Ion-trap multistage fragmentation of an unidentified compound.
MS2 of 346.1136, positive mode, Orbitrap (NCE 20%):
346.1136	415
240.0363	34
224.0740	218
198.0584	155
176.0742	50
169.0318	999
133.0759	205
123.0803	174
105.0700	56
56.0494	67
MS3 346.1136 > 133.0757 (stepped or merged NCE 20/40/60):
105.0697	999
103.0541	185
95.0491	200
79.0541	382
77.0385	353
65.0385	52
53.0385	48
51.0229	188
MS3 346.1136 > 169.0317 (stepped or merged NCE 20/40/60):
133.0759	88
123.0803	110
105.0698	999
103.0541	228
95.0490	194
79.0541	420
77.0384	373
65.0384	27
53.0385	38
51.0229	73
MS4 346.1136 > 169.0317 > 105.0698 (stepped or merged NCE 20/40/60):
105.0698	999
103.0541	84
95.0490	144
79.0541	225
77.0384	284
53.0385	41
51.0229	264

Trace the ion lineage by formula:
C15H24NO4S2+ -(C7H15NO2S)-> C8H9O2S+ -(O2S)-> C8H9+
{"adduct": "[M+H]+", "formula": "C15H23NO4S2", "smiles": "Cc1ccc(C)c(S(=O)(=O)N2CC(S(=O)(=O)CC(C)C)C2)c1"}
